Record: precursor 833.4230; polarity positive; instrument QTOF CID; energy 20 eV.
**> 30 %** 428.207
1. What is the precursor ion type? [2M+Na]+
2. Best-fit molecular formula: C23H27N5O2
